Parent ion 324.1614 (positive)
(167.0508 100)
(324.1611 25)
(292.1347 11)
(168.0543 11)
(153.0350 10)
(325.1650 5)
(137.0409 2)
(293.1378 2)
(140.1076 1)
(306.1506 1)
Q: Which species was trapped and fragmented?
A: [M+H]+
Q: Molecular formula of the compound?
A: C17H22FNO4
Q: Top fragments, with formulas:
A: 292.1347 C16H19FNO3+; 167.0508 C9H8FO2+; 153.0350 C8H6FO2+
Q: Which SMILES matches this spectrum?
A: c1c(C(=O)N2CCCC(CCC(=O)O)C2)ccc(F)c1COC
Q: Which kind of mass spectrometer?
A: Bruker timsTOF Pro 2
Q: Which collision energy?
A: 20 eV
Q: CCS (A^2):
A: 173.8
